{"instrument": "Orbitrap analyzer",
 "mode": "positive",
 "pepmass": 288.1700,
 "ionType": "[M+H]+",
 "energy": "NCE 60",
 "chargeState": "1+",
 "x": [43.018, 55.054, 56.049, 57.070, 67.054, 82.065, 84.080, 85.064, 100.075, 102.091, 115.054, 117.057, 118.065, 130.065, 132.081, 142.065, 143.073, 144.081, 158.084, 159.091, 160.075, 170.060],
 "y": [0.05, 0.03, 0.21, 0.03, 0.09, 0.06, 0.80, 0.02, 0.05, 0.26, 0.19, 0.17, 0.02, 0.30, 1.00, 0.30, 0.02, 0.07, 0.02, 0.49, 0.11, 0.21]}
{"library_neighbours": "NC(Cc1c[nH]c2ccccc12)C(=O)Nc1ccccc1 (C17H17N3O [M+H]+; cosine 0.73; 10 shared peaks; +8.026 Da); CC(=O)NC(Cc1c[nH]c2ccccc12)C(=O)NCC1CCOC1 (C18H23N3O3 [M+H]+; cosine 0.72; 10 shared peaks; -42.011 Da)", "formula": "C16H21N3O2", "fragments": "159.091 C10H11N2+, 132.081 C9H10N+, 84.080 C5H10N+", "smiles": "NC(Cc1c[nH]c2ccccc12)C(=O)N1CCCC(O)C1"}
